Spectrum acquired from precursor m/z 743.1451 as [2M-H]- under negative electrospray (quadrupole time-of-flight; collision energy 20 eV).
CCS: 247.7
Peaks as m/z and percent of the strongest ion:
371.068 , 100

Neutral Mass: 372.0755
Formula: C16H15F3N2O3S
Fragments: 371.068 C16H14F3N2O3S-
